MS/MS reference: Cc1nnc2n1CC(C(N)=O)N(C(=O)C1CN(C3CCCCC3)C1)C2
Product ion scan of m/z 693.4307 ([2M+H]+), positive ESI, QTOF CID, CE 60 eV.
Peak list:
m_z = { 236.115, 219.088, 265.141, 347.218, 112.112, 191.094, 182.103, 248.114, 96.057, 153.066, 160.076, 164.092, 149.073, 151.074 };
relInt = { 100.0, 45.1, 39.4, 21.9, 18.8, 14.6, 13.2, 5.8, 5.4, 3.6, 2.9, 2.7, 2.3, 2.0 };
Ion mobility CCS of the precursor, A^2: 267.7
